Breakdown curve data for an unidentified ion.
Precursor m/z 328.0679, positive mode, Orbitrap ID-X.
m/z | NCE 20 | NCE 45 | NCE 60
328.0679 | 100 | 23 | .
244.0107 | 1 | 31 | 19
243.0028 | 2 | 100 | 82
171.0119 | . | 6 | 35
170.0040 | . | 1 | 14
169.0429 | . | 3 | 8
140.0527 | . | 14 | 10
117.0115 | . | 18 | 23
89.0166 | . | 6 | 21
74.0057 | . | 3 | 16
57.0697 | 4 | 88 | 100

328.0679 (C14H16ClFN3OS+) is most intense at low collision energy but is overtaken by 57.0697 (C4H9+) at high collision energy.
1. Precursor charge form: [M+H]+
2. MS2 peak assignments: 244.0107 C9H8ClFN3S+, 140.0527 C7H10NS+, 57.0697 C4H9+
3. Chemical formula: C14H15ClFN3OS
4. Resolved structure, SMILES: CC(C)(C)C(=O)c1sc(Nc2ccc(F)c(Cl)c2)nc1N
